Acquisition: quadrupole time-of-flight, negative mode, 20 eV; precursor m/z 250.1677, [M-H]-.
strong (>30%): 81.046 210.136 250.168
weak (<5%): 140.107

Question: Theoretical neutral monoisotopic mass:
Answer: 251.1746
Question: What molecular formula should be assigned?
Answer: C12H21N5O
Question: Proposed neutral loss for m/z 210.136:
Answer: C3H4
Question: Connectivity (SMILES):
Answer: CCC(CC)C(=O)NC(C)c1nnnn1C1CC1
Question: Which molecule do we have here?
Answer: N-[1-(1-cyclopropyl-1H-1,2,3,4-tetrazol-5-yl)ethyl]-2-ethylbutanamide
